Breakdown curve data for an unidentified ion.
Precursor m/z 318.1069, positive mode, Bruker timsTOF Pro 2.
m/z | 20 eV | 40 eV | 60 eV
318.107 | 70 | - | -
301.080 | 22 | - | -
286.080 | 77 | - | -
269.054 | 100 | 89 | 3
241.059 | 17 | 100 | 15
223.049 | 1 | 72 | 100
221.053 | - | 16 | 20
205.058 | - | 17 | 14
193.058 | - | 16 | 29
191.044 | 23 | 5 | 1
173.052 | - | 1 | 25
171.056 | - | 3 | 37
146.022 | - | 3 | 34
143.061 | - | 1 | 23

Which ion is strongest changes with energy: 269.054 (C12H8F3N2O2+) at the low end, 223.049 (C11H6F3N2+) at the high end.
Which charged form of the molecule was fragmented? [M+H]+
What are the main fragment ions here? 301.080 C13H12F3N2O3+, 286.080 C12H11F3N3O2+, 269.054 C12H8F3N2O2+, 241.059 C11H8F3N2O+, 223.049 C11H6F3N2+, 221.053 C8H8F3N2O2+, 205.058 C8H8F3N2O+, 193.058 C7H8F3N2O+
Give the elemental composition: C13H14F3N3O3
Translate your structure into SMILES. COC(=O)c1ccc(C(F)(F)F)nc1N1CCC(C(N)=O)C1
